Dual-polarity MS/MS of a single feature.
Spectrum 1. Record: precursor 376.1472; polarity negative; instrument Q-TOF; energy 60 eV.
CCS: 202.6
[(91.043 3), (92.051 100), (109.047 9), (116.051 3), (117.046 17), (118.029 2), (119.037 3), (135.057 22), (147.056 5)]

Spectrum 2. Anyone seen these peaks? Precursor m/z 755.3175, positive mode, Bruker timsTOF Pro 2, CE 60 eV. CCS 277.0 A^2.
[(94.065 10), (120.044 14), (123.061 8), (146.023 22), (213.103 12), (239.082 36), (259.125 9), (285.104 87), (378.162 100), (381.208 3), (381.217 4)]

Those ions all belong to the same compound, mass 377.1545 from 376.1472 as [M-H]-; 377.1551 from 755.3175 as [2M+H]+.
1. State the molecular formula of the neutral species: C22H20FN3O2
2. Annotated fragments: from the [2M+H]+ precursor, 378.162 C22H21FN3O2+, 285.104 C16H14FN2O2+, 239.082 C14H11N2O2+, 146.023 C8H4NO2+, 120.044 C7H6NO+
3. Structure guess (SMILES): O=C(Nc1ccccc1)Nc1ccc(C(=O)NCCc2ccccc2F)cc1
